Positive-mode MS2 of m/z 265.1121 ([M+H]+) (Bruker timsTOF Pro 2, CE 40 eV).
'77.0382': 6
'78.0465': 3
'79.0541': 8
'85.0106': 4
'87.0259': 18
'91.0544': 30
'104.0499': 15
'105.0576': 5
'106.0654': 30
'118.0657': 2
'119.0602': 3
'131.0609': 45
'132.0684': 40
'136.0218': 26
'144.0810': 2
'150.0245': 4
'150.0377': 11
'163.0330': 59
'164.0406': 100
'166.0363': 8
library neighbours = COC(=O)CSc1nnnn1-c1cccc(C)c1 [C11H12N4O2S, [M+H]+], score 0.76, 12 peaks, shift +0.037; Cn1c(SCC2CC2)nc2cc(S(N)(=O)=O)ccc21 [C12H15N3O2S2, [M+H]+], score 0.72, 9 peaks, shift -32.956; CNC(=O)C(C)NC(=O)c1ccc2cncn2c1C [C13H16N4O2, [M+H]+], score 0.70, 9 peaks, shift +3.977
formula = C12H16N4OS
groups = alcohol, thioether, benzene ring
smiles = Cc1ccc(-n2nnnc2SCC(C)(C)O)cc1
